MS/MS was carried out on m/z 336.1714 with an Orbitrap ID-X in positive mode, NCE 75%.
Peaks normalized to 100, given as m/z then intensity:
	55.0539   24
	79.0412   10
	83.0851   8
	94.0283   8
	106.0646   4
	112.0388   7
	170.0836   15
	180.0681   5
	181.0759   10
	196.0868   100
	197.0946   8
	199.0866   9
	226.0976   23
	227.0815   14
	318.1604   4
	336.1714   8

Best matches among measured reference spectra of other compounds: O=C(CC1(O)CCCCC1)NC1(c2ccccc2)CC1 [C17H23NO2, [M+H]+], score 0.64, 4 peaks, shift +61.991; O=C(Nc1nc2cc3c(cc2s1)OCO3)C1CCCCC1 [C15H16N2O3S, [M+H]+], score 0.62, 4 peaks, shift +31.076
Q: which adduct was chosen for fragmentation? [M+H]+
Computed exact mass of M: 335.1634
Candidate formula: C20H21N3O2
Interpreted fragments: 226.0976 C13H12N3O+; 196.0868 C12H10N3+; 181.0759 C12H9N2+; 79.0412 C5H5N+; 55.0539 C4H7+
Annotation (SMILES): Cc1c(NC(=O)C2CCCCC2)cccc1-c1nc2ncccc2o1
Best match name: N-(2-methyl-3-[1,3]oxazolo[4,5-b]pyridin-2-ylphenyl)cyclohexanecarboxamide
